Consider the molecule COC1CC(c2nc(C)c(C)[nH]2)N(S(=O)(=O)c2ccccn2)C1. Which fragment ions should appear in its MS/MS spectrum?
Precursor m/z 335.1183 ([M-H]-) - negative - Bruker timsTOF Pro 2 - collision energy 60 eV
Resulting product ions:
64.9706 <5> "HO2S-"
66.0347 <6> "C4H4N-"
93.0469 <100> "C5H5N2-"
94.0297 <32>
119.0643 <10>
121.0768 <7> "C7H9N2-"
129.0458 <5>
133.0778 <53> "C8H9N2-"
145.0657 <6>
207.0706 <5> "C9H11N4S-"
223.0988 <6>
Ion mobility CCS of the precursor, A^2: 181.0
